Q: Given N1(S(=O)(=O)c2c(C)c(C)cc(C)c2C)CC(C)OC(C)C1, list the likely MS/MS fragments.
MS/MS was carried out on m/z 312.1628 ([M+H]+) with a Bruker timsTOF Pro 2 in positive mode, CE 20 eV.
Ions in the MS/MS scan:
'98.0969': 6 = C6H12N+
'114.0919': 14 = C6H12NO+
'115.0996': 14 = C6H13NO+
'133.1020': 100 = C10H13+
'312.1631': 18 = C16H26NO3S+
